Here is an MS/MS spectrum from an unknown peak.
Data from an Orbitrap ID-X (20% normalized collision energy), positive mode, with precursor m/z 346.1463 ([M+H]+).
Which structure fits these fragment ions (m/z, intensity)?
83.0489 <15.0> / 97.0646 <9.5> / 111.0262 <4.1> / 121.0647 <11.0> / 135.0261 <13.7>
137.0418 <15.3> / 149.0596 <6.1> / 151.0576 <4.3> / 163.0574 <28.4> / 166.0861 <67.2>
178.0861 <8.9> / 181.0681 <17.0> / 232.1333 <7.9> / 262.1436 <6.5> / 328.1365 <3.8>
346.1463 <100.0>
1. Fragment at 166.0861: C9H12NO2+
2. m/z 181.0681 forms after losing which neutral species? C9H11NO2
3. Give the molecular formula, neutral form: C19H23NO3S
4. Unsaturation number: 9
5. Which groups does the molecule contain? amide; benzene ring; thiophene
6. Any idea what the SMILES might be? Cc1ccccc1OCC(=O)NCC1(c2ccsc2)CCOCC1
